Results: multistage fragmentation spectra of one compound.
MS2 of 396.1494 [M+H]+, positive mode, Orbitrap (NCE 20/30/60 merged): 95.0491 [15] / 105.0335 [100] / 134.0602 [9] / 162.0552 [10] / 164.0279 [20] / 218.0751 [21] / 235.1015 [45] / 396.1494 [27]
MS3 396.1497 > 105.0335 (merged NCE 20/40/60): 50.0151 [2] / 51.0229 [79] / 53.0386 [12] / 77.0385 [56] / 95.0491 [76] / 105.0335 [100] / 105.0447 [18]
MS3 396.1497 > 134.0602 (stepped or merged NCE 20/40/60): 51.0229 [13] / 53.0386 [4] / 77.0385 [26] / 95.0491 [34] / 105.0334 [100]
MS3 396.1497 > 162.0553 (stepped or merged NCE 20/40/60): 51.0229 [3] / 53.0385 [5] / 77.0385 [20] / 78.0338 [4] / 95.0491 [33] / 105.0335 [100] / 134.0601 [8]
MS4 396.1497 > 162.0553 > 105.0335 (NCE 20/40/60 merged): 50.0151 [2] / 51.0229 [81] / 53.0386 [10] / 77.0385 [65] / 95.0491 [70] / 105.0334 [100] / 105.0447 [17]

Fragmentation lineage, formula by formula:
C20H22N5O2S+ -(C13H17N5OS)-> C7H5O+
C20H22N5O2S+ -(C12H14N4OS)-> C8H8NO+
C20H22N5O2S+ -(C11H14N4S)-> C9H8NO2+ -(C2H3NO)-> C7H5O+
{"formula": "C20H21N5O2S", "smiles": "O=C(CNC(=O)c1ccccc1)NC1CCN(c2nc3cccnc3s2)CC1"}
